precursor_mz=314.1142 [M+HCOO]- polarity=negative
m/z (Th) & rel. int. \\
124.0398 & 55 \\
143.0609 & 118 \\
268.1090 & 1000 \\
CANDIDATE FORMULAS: C7H19N5O4S (+0.8 ppm), C15H15N3O2 (-1.6 ppm), C7H17ClFN7O (-2.7 ppm); 8 CHNOPSFCl formulas within 5 ppm
FORMULA: C15H15N3O2
FRAGMENTS: 268.1090 C15H14N3O2-, 143.0609 C9H7N2-, 124.0398 C6H6NO2-
SMILES: O=C(CNC(=O)C1CC1)Nc1cccc2ncccc12
INSTRUMENT: Orbitrap ID-X
COLLISION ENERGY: NCE 20
